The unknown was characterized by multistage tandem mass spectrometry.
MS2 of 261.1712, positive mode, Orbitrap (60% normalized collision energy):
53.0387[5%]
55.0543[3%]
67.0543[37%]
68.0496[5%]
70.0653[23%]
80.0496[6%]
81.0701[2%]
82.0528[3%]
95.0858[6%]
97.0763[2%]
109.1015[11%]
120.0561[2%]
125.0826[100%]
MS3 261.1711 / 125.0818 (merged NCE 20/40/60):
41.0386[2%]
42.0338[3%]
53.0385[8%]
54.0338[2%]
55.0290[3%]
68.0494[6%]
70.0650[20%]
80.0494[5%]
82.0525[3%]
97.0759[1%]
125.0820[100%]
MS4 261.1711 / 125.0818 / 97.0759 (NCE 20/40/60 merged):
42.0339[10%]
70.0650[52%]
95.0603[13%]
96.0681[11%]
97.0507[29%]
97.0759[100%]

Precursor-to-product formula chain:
C14H21N4O+, minus C9H12O gives C5H9N4+, minus N2 gives C5H9N2+
Which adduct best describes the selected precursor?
[M+H]+
Which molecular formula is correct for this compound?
C14H20N4O
Assigned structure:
O=C(CC1CC2CCC1C2)N1CCCc2n[nH]nc21
